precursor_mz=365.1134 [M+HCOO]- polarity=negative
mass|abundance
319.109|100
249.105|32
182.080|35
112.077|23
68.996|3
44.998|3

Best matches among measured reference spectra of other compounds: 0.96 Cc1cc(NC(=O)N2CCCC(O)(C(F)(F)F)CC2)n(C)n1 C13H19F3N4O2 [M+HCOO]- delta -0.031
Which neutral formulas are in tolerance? C15H20F3O2P (-0.3 ppm), C14H16F4N2O2 (+1.3 ppm), C9H14F2N8O3 (-1.5 ppm), C8H21FN4O6S (-4.3 ppm); 30 CHNOPSFCl formulas within 5 ppm
Suggest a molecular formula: C14H16F4N2O2
Annotate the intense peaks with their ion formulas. 319.109 C14H15F4N2O2-; 182.080 C7H11F3NO-; 112.077 C6H10NO-
What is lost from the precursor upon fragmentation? CH2O2 (formic acid from the adduct) to 319.109
Top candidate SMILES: OC(C1CCN(C(=O)Nc2cccc(F)c2)CC1)C(F)(F)F
MS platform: Orbitrap ID-X
Collision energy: NCE 20
